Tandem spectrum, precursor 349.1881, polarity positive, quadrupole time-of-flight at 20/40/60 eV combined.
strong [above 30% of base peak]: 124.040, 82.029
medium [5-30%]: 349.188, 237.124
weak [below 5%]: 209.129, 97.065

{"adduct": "[M+H]+", "candidate_formulas": "C17H24N4O4 (+3.1 ppm), C11H26F2N4O6 (-3.5 ppm), C19H28ClF3 (-6.7 ppm), C16H27F2N2O2P (+8.6 ppm); 38 CHNOPSFCl formulas within 10 ppm", "formula": "C17H24N4O4", "smiles": "O1CCC(C(NC(=O)c2c(C)noc2C)c2nc(C(C)C)no2)CC1"}
